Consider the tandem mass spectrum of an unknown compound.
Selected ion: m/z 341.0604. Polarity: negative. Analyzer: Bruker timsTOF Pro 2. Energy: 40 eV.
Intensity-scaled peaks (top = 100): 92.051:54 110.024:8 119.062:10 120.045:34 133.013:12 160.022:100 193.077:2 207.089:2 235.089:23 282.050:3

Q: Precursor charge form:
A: [M-H]-
Q: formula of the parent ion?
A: C17H13N2O4S-
Q: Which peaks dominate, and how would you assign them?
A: 160.022 C9H6NS-; 120.045 C7H6NO-; 92.051 C6H6N-
Q: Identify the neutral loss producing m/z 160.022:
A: C8H7NO4
Q: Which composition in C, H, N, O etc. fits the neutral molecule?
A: C17H14N2O4S
Q: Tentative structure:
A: CC(NC(=O)c1cc(C(=O)O)co1)c1nc(-c2ccccc2)cs1
